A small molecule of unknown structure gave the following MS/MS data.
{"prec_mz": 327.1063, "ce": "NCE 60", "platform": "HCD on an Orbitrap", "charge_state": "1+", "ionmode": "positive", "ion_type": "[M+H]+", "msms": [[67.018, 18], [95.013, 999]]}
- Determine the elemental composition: C14H13F3N4O2
- Functional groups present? amide; piperazine; furan; trifluoromethyl
- Structure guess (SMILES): c1cc(N2CCN(C(=O)c3ccoc3)CC2)nnc1C(F)(F)F
